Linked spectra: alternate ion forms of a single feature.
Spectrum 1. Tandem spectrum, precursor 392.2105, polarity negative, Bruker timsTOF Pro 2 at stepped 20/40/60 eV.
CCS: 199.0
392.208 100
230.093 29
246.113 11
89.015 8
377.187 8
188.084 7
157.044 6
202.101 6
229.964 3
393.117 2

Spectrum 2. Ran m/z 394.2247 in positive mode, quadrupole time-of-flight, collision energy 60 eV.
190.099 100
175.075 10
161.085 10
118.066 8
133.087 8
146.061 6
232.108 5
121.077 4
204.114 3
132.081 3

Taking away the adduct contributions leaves 393.2178 from 392.2105 as [M-H]-, 393.2174 from 394.2247 as [M+H]+.
So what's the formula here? C22H27N5O2
Label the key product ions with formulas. from the [M-H]- precursor, 377.187 C21H23N5O2-; 246.113 C12H14N4O2-; 230.093 C12H12N3O2-; 188.084 C10H10N3O-
Proposed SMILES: n1c(C)c(CCC(=O)N2CCC(Nc3ccccc3)C2)c(C)c2c(=O)[nH]n(C)c12
